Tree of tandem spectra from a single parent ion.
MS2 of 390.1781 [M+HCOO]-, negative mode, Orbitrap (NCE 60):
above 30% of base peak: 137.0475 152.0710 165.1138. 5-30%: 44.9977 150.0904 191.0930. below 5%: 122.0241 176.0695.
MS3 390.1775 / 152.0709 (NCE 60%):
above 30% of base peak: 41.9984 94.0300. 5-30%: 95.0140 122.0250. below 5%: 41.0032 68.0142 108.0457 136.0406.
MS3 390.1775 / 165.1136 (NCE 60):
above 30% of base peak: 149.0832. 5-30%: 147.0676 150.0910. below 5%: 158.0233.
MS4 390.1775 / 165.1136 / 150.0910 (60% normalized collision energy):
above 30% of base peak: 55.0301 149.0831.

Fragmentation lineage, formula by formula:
C18H24N5O5-, minus C10H14N4O3 gives C8H10NO2-
Q: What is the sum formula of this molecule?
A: C17H23N5O3
Q: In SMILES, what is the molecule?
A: COc1cc(NC(=O)Nc2c(C)nc(N(C)C)nc2C)cc(OC)c1
